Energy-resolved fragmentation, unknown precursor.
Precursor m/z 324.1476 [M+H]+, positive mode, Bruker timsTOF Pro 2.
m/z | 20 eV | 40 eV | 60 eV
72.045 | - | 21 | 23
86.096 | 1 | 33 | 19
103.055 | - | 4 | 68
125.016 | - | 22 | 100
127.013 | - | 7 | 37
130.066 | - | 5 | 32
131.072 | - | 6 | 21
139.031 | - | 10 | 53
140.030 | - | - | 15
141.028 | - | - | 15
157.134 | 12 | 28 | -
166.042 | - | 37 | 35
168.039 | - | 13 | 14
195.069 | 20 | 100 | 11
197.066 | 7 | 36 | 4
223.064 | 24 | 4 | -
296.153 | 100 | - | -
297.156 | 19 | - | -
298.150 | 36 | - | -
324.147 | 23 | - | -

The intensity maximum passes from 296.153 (C15H23ClN3O+) at low energy to 125.016 (C7H6Cl+) at high energy.
{"fragments": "296.153 C15H23ClN3O+, 223.064 C11H12ClN2O+, 195.069 C10H12ClN2+, 166.042 C9H9ClN+, 157.134 C8H17N2O+, 131.072 C9H9N+, 130.066 C9H8N+, 125.016 C7H6Cl+", "formula": "C16H22ClN3O2", "smiles": "CC(C)CNC(=O)CN1CCNC(=O)C1c1ccccc1Cl"}
